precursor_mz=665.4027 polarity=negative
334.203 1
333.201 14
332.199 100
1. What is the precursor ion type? [2M-H]-
2. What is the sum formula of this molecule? C18H27N3O3
3. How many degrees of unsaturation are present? 7
4. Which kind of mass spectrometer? Bruker timsTOF Pro 2
5. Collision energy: 20 eV
6. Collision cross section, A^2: 271.9
